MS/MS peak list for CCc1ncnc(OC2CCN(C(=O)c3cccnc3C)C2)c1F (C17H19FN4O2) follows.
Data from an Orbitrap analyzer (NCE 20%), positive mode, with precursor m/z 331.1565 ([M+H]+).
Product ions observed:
strong (>30%): 120.044 189.102 331.156
medium (5-30%): 143.061
